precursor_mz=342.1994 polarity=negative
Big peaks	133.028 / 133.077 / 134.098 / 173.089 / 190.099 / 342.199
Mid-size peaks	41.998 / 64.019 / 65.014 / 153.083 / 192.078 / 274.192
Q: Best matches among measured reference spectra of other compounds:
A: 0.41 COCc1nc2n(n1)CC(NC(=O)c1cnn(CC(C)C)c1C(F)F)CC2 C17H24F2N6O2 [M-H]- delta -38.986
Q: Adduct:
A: [M-H]-
Q: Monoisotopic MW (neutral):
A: 343.2071
Q: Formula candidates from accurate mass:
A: C12H28ClF2N7 (+1.2 ppm), C17H27F2N3O2 (-1.3 ppm), C20H26FN3O (+2.0 ppm); 13 CHNOPSFCl formulas within 5 ppm
Q: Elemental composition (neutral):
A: C17H27F2N3O2
Q: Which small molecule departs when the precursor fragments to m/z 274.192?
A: CH2F2O
Q: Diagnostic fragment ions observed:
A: 41.998 = cyanate
Q: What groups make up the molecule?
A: amide, alcohol, pyrazole
Q: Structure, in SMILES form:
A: CC(C)Cn1ncc(C(=O)NCC2(O)CCCCCC2)c1C(F)F
Q: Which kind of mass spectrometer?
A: Orbitrap ID-X, MSn scans merged into one pseudo-MS2
Q: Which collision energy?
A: stepped or merged NCE 20/30/40/60
